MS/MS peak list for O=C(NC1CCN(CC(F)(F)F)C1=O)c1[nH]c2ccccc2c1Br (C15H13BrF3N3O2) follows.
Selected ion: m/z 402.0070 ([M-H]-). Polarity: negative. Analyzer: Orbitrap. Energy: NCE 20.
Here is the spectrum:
402.0074 (100), 193.9607 (45), 78.9185 (22), 207.0383 (8), 322.0809 (4)
